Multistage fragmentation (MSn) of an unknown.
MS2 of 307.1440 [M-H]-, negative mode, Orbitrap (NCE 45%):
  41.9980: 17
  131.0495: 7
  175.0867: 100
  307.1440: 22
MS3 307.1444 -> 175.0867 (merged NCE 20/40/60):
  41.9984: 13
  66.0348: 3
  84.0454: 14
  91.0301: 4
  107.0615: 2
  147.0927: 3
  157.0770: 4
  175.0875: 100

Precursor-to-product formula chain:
C19H19N2O2- -(C9H8O)-> C10H11N2O-
- State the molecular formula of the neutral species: C19H20N2O2
- 2D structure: O=C(CCc1ccccc1)Nc1cccc(N2CCCC2=O)c1
